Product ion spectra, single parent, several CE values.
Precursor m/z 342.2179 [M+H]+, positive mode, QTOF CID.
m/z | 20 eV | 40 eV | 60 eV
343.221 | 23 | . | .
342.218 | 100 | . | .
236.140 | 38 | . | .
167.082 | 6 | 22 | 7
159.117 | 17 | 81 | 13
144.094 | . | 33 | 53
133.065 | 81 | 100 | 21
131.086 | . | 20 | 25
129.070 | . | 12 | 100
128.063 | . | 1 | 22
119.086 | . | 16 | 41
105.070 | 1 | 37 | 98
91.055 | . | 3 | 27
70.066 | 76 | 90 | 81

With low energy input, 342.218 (C20H28N3O2+) is the prominent product ion; with high energy input, 129.070 (C10H9+) is.
Q: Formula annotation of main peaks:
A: 236.140 C12H18N3O2+, 167.082 C8H11N2O2+, 159.117 C12H15+, 144.094 C11H12+, 131.086 C10H11+, 129.070 C10H9+, 128.063 C10H8+, 119.086 C9H11+
Q: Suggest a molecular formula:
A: C20H27N3O2
Q: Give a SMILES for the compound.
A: Cc1ccc(C)c(C2CCCN2C(=O)NCc2cc(C(C)C)no2)c1
